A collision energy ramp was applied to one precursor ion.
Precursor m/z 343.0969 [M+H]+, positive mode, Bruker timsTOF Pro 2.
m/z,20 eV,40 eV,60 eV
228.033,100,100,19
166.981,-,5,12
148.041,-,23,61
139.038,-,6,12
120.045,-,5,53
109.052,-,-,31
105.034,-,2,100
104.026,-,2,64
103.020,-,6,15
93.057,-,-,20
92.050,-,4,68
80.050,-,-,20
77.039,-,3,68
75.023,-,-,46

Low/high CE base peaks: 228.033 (C9H10NO4S+) / 105.034 (C7H5O+).
Write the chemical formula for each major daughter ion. 228.033 C9H10NO4S+; 166.981 C7H3O3S+; 109.052 C6H7NO+; 105.034 C7H5O+; 104.026 C7H4O+; 80.050 C5H6N+; 77.039 C6H5+; 75.023 C6H3+. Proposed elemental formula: C14H18N2O6S. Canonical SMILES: CNS(=O)(=O)c1cc(C(=O)N(CC(=O)O)C2CC2)ccc1OC.
